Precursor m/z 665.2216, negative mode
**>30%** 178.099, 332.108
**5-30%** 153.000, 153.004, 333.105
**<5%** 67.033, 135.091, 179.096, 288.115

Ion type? [2M-H]-
Write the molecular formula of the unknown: C16H19N3O3S
Resolved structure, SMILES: O=C(O)CC(NC(=O)c1ccnn1C1CCCC1)c1cccs1
MS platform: Bruker timsTOF Pro 2
Energy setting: 60 eV
CCS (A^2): 251.8
